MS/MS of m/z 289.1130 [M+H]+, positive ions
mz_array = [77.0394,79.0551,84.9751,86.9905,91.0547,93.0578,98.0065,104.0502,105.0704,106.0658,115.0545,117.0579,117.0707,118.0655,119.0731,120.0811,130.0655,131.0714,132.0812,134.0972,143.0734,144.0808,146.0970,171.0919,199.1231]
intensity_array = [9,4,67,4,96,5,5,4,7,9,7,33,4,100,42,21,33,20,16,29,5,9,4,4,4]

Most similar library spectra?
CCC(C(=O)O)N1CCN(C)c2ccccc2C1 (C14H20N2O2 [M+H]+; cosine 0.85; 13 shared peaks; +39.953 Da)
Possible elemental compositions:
C11H17FN4O2S (+0.3 ppm), C9H11F3N8 (-0.5 ppm), C14H16N4OS (+4.3 ppm), C9H16F4N4S (+8.8 ppm); 36 CHNOPSFCl formulas within 10 ppm
Neutral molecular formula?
C14H16N4OS
Determine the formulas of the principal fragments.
130.0655 C9H8N+; 119.0731 C8H9N+; 118.0655 C8H8N+; 117.0579 C8H7N+; 91.0547 C7H7+
Index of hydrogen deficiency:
9
Which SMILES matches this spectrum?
Cc1ccccc1N1CCN(C(=O)c2cnns2)CC1
Which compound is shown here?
1-(2-methylphenyl)-4-(1,2,3-thiadiazole-5-carbonyl)piperazine
Which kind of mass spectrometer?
Bruker timsTOF Pro 2
Collision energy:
60 eV
Collision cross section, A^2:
169.8
